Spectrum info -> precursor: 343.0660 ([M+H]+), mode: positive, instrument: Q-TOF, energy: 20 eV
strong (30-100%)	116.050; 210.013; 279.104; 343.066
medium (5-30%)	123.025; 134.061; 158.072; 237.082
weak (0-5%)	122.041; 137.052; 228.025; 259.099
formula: C16H11FN4O2S
smiles: N#Cc1ccccc1CS(=O)(=O)c1nnc(-c2ccccc2F)[nH]1
